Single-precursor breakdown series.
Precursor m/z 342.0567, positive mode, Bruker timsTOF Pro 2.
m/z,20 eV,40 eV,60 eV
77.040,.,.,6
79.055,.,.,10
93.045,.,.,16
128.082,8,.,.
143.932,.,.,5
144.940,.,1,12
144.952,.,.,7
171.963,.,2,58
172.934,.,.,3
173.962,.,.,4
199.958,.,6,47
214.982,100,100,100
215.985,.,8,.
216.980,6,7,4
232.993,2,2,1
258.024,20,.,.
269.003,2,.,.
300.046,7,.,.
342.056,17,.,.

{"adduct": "[M+H]+", "fragments": "258.024 C9H13BrN3O+; 214.982 C7H8BrN2O+; 171.963 C5H5BrN2+; 144.940 C3H2BrN2+", "formula": "C12H16BrN5O2", "smiles": "Cc1nc(CN(C)C(=O)c2[nH]nc(C(C)C)c2Br)no1", "name": "4-bromo-N-methyl-N-[(5-methyl-1,2,4-oxadiazol-3-yl)methyl]-3-(propan-2-yl)-1H-pyrazole-5-carboxamide"}
